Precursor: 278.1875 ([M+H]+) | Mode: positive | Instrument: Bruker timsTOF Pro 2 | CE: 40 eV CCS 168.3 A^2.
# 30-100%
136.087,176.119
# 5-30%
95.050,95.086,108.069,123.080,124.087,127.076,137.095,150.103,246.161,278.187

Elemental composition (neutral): C15H23N3O2. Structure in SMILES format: COC(=O)C1CCN(c2cc(C)nc(C)n2)C1C(C)C.
